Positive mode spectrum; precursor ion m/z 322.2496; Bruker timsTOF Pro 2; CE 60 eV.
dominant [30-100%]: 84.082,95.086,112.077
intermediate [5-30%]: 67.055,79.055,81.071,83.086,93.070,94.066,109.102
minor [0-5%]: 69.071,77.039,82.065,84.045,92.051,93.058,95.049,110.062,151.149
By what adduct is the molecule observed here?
[M+H]+
Empirical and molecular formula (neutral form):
C18H31N3O2
What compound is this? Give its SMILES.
NC(=O)N1CCC(C(=O)NC2CCC3(CCCCC3)CC2)CC1
